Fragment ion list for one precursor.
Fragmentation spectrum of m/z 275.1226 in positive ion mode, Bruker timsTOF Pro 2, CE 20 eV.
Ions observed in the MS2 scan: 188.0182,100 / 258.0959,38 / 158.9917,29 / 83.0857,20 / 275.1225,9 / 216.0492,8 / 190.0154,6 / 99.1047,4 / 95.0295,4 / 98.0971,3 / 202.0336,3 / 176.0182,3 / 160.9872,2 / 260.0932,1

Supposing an [M+H]+ ion, M works out to 275.1226 - 1.0073 = 274.1153 Da.
Of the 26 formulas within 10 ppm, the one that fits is C12H19FN2O2S (+0.7 ppm, RDBE 4).
Taking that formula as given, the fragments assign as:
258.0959 C12H17FNO2S+, loss of ammonia (H3N)
216.0492 C9H11FNO2S+, loss of C3H9N
188.0182 C7H7FNO2S+, loss of C5H13N
158.9917 C6H4FO2S+, loss of C6H16N2
83.0857 C6H11+, loss of C6H9FN2O2S
Substructures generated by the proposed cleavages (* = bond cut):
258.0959 *C(CC)(CC)CNS(=O)(=O)c1cccc(F)c1
188.0182 *CNS(=O)(=O)c1cccc(F)c1
158.9917 *S(=O)(=O)c1cccc(F)c1
83.0857 *CC(*)(CC)CC
In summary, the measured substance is CCC(N)(CC)CNS(=O)(=O)c1cccc(F)c1, of composition C12H19FN2O2S.
